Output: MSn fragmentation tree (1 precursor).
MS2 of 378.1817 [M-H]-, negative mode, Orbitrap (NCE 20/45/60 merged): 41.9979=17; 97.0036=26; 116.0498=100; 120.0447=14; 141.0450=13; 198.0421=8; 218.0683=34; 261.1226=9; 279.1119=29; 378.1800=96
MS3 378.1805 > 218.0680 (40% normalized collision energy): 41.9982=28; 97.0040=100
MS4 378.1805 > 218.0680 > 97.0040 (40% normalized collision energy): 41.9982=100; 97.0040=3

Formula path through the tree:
C22H24N3O3- -(C11H14N)-> C11H10N2O3-
What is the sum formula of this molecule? C22H25N3O3
Can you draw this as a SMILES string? COc1ccc(CNC(=O)C(NC(=O)c2cc3ccccc3[nH]2)C(C)C)cc1
Best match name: EiM08-08769
